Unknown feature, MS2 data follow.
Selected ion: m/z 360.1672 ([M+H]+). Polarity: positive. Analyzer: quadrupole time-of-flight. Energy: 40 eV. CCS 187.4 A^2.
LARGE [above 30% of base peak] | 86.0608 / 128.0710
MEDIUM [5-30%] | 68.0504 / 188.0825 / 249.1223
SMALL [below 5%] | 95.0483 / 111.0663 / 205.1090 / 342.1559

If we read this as [M+H]+, the neutral should be 360.1672 - 1.0073 = 359.1599 Da.
For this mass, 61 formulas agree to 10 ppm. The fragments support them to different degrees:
C17H21N5O4 +1.6 ppm, 100%
C14H22FN5O5 -1.6 ppm, 100%
C11H22N9O3P +4.5 ppm, 100%
Equal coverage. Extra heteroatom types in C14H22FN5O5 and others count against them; C17H21N5O4 stands (+1.6 ppm, RDBE 10).
Product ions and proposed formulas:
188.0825 C10H10N3O+, loss of C7H12N2O3
128.0710 C6H10NO2+, loss of C11H12N4O2
86.0608 C4H8NO+, loss of C13H14N4O3
68.0504 C4H6N+, loss of C13H16N4O4
Verdict: (2R,4R)-1-acetyl-4-hydroxy-N-{[3-(phenoxymethyl)-1H-1,2,4-triazol-5-yl]methyl}pyrrolidine-2-carboxamide, formula C17H21N5O4, SMILES CC(=O)N1CC(O)CC1C(=O)NCc1nc(COc2ccccc2)n[nH]1.
